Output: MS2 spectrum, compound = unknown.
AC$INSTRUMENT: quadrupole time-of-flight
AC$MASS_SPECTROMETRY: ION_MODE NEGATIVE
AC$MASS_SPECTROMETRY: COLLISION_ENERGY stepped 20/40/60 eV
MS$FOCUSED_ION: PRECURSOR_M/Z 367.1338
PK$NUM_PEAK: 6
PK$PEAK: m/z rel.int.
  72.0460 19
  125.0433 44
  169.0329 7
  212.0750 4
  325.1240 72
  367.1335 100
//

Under [M-H]-, neutral M equals 367.1338 + 1.0073 = 368.1411 Da.
Accurate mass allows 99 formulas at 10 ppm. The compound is C17H24N2O5S (+1.3 ppm, 7 rings plus double bonds).
Fragment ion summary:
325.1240 C15H21N2O4S-, loss of ketene (C2H2O)
212.0750 C10H14NO2S-, loss of C7H9NO3
125.0433 C7H9S-, loss of C10H14N2O5
72.0460 C3H6NO-, loss of C14H17NO4S
Proposed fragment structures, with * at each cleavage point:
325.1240 *N(CC(=O)O)CC1CN(C(=O)c2cc(C)c(CC)s2)CCO1
212.0750 *OCCN(*)C(=O)c1cc(C)c(CC)s1
125.0433 *c1cc(C)c(CC)s1
Verdict: CCc1sc(C(=O)N2CCOC(CN(CC(=O)O)C(C)=O)C2)cc1C (formula C17H24N2O5S).
